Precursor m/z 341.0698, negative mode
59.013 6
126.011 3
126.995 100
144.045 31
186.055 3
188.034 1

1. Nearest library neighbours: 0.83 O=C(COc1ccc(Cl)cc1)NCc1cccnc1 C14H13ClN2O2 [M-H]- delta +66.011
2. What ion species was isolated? [M-H]-
3. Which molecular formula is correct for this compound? C18H15ClN2O3
4. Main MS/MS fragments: 186.055 C11H8NO2-; 59.013 C2H3O2-
5. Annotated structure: O=C(COc1ccc(Cl)cc1)NCc1cncc(-c2ccco2)c1
6. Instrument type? Orbitrap ID-X
7. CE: NCE 60%
